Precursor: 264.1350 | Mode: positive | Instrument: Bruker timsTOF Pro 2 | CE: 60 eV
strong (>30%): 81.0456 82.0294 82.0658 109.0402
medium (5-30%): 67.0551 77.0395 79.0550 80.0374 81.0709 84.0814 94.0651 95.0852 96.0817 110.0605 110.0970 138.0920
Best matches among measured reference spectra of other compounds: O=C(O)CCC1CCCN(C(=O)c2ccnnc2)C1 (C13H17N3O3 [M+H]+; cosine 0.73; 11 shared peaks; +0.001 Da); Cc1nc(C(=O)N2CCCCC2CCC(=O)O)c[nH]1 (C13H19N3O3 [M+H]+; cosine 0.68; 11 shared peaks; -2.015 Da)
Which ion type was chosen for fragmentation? [M+H]+
Candidate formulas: C13H17N3O3 (+2.8 ppm), C11H14FN7 (-6.6 ppm), C7H18N7O2P (+6.7 ppm), C13H17F4N (-7.6 ppm), C13H20ClF2N (+9.5 ppm); 11 CHNOPSFCl formulas within 10 ppm
Empirical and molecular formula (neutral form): C13H17N3O3
Can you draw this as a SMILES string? O=C(c1ccnnc1)N1CCCCC1CCC(=O)O
